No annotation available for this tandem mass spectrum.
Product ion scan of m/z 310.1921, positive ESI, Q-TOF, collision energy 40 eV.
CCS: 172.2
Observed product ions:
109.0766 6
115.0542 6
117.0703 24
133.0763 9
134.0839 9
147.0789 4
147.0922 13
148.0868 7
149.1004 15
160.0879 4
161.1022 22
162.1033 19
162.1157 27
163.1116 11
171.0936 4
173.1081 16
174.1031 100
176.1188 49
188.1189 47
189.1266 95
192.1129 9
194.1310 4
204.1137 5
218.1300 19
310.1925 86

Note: [M+H]+ assumed; M = 310.1921 - 1.0073 = 309.1848 Da.
Mass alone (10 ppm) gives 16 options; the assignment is C19H23N3O, error +2.3 ppm, RDBE 10.
Can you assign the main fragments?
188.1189 C11H14N3+, loss of C8H10O
176.1188 C10H14N3+, loss of C9H10O
174.1031 C10H12N3+, loss of C9H12O
162.1033 C9H12N3+, loss of C10H12O
117.0703 C9H9+, loss of C10H15N3O
Substructure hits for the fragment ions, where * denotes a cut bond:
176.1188 *CCN(*)c1cc(C)nc(C2CC2)n1
174.1031 *CCN(*)c1cc(C)nc(C2CC2)n1
162.1033 *CN(*)c1cc(C)nc(C2CC2)n1
117.0703 *CC(*)Cc1ccccc1
Name: 3-benzyl-4-(2-cyclopropyl-6-methylpyrimidin-4-yl)morpholine; Formula: C19H23N3O; SMILES: Cc1cc(N2CCOCC2Cc2ccccc2)nc(C2CC2)n1
